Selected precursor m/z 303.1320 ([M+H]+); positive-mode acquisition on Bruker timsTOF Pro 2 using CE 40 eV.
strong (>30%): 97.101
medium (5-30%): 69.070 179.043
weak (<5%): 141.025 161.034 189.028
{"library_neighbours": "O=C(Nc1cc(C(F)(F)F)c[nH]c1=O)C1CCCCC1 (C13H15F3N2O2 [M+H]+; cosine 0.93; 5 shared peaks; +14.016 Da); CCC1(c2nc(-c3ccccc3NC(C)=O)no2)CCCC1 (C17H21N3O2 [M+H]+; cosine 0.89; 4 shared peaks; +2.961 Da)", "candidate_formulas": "C9H23FN4O2S2 (+0.3 ppm), C14H17F3N2O2 (+1.7 ppm), C9H20F2N4O3S (+7.6 ppm); 38 CHNOPSFCl formulas within 10 ppm", "formula": "C14H17F3N2O2", "fragments": "179.043 C6H6F3N2O+; 97.101 C7H13+; 69.070 C5H9+", "rdbe": "6", "smiles": "CC1CCCC(C(=O)Nc2cc(C(F)(F)F)c[nH]c2=O)C1", "name": "3-methyl-N-[2-oxo-5-(trifluoromethyl)-1,2-dihydropyridin-3-yl]cyclohexane-1-carboxamide"}
